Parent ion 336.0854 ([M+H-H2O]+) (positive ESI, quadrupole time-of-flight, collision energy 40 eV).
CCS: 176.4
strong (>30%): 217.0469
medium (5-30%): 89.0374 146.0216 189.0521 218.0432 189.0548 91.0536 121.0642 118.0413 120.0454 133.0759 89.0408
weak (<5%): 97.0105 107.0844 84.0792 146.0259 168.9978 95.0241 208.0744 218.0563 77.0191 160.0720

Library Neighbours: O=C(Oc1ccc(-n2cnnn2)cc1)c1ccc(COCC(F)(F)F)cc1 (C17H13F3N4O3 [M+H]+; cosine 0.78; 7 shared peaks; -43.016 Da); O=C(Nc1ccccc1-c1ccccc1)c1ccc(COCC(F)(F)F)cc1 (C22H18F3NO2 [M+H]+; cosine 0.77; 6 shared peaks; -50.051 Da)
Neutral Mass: 353.0875
Formula: C17H14F3NO4
Diagnostic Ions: 91.0536 = benzyl/tropylium
Groups: carboxylic acid, amide, benzene ring, trifluoromethyl
Smiles: O=C(Nc1ccccc1C(=O)O)c1ccc(COCC(F)(F)F)cc1
